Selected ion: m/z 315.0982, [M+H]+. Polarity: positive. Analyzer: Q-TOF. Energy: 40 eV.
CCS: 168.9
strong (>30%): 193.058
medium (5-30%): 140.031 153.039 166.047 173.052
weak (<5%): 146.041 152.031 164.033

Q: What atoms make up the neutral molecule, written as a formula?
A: C14H16F2N2O2S
Q: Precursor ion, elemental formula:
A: C14H17F2N2O2S+
Q: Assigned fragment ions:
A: 193.058 C10H7F2N2+
Q: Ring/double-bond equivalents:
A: 7
Q: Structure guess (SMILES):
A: CC(C)CS(=O)(=O)Cc1ccn(-c2ccc(F)cc2F)n1
Q: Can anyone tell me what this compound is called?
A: 1-(2,4-difluorophenyl)-3-[(2-methylpropanesulfonyl)methyl]-1H-pyrazole
